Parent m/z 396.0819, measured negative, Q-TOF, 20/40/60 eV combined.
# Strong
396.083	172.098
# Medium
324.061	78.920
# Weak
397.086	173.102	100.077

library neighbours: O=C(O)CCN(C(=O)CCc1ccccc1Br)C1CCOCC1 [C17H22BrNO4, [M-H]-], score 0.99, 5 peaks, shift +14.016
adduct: [M-H]-
formula: C18H24BrNO4
diagnostic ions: 78.920 = bromide
smiles: CC(CC(=O)N(CCC(=O)O)C1CCOCC1)c1ccccc1Br
